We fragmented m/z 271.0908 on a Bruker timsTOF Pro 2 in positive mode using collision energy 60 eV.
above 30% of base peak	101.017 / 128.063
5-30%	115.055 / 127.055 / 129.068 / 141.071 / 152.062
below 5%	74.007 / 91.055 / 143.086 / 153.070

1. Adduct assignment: [M+H]+
2. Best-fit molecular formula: C15H14N2OS
3. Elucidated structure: O=C(Nc1nccs1)C1CC12CCc1ccccc12
